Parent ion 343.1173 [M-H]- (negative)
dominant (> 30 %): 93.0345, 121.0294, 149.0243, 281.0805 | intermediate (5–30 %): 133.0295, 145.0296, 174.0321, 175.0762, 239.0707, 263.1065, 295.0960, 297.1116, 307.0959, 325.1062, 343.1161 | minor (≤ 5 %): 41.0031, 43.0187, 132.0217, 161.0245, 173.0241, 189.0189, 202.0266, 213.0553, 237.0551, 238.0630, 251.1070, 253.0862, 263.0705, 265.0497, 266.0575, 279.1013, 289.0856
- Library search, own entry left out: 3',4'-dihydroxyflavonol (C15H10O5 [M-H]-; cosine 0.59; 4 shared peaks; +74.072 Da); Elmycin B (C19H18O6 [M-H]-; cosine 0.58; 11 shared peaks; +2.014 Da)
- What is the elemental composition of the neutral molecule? C19H20O6
- Determine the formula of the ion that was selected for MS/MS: C19H19O6-
- Exercise: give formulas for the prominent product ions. 325.1062 C19H17O5-, 307.0959 C19H15O4-, 297.1116 C18H17O4-, 281.0805 C17H13O4-, 175.0762 C11H11O2-, 149.0243 C8H5O3-, 121.0294 C7H5O2-, 93.0345 C6H5O-
- Neutral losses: H2O (water) to 325.1062; H4O2 (two waters) to 307.0959
- Moieties: ketone, phenol, alcohol, benzene ring
- Compound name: Elmycin A
- SMILES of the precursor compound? CC1CC(=O)C2=C(C1)CC(O)C1(O)C2C(=O)c2cccc(O)c2C1O
- Natural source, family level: Streptomycetaceae
- Which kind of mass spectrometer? Orbitrap ID-X
- CE: stepped or merged NCE 20/30/60
